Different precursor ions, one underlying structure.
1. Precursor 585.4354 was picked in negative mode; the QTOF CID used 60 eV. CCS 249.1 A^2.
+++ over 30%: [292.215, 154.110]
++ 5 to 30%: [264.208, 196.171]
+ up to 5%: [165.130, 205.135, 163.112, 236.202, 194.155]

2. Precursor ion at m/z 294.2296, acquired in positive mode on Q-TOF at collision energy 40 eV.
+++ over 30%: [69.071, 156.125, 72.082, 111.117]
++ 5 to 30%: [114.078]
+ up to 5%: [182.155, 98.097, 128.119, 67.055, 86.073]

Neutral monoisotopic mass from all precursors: 293.2213 from 585.4354 as [2M-H]-, 293.2223 from 294.2296 as [M+H]+.
{"formula": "C15H27N5O", "fragments": "from the [2M-H]- precursor, 292.215 C15H26N5O-; 196.171 C12H22NO-; 165.130 C11H17O-; 154.110 C6H12N5-", "name": "N-(propan-2-yl)-N-[2-(2H-1,2,3,4-tetrazol-5-yl)ethyl]cyclooctanecarboxamide", "smiles": "c1(CCN(C(=O)C2CCCCCCC2)C(C)C)nn[nH]n1"}
